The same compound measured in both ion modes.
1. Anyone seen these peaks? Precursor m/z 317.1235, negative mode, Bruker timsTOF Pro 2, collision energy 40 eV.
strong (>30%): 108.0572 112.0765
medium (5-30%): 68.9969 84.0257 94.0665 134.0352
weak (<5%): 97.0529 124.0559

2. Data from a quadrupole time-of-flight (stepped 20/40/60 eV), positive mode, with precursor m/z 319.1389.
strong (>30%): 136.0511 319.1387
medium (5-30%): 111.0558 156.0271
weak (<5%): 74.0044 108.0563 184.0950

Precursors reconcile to 318.1308 from 317.1235 as [M-H]-, 318.1316 from 319.1389 as [M+H]+.
1. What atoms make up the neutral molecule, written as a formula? C13H17F3N4O2
2. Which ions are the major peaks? from the [M+H]+ precursor, 156.0271 C4H5F3NO2+, 136.0511 C6H6N3O+, 111.0558 C5H7N2O+
3. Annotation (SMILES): Cc1nnccc1NC(=O)N1CC(C(F)(F)F)OC(C)(C)C1
4. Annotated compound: 2,2-dimethyl-N-(3-methylpyridazin-4-yl)-6-(trifluoromethyl)morpholine-4-carboxamide
